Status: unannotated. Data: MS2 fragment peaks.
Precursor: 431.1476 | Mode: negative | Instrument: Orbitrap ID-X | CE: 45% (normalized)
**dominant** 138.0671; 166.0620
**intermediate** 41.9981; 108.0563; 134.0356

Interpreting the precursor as [M-H]- gives M = 431.1476 + 1.0073, i.e. 432.1549 Da.
The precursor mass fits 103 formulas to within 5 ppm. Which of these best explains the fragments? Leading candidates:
C14H22ClFN10O3 0.0 ppm, 100%
C22H20N6O4 +0.6 ppm, 100%
C14H21F5N6O4 +1.0 ppm, 100%
C16H26Cl2N8O2 -1.6 ppm, 100%
C19H21FN6O5 -2.0 ppm, 100%
Result: C22H20N6O4 (+0.6 ppm, RDBE 16). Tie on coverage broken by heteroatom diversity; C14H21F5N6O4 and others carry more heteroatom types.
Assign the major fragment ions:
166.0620 C7H8N3O2-, loss of C15H11N3O2
138.0671 C6H8N3O-, loss of C16H11N3O3
134.0356 C6H4N3O-, loss of C16H15N3O3
108.0563 C5H6N3-, loss of C17H13N3O4
41.9981 CNO-, loss of C21H19N5O3; cyanate
Chemical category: Organic oxygen compounds > Organooxygen compounds > Ethers
Record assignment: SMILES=n1cc(Oc2cc(C(=O)Nc3cnc(C)cn3)cc3oc(C)cc23)cnc1C(=O)N(C)C; formula=C22H20N6O4
